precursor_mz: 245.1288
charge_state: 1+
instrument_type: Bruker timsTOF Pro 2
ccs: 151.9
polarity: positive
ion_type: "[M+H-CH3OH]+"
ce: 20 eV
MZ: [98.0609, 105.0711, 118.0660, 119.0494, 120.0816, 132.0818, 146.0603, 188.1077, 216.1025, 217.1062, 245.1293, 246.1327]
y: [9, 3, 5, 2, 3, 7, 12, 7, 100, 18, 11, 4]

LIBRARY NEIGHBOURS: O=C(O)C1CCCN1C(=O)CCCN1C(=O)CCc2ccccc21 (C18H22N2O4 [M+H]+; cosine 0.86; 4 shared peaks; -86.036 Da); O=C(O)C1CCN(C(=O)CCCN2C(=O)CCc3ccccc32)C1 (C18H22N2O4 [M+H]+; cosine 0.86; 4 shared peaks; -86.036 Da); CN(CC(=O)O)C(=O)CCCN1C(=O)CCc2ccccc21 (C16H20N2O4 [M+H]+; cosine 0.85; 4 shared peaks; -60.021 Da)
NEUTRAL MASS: 276.1474
CANDIDATE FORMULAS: C15H20N2O3 (+1.3 ppm), C12H21FN2O4 (-2.9 ppm), C10H20F4N2O2 (+6.0 ppm); 13 CHNOPSFCl formulas within 10 ppm
FORMULA: C15H20N2O3
SMILES: COCc1ccccc1CNC(=O)C1(C)CNC(=O)C1
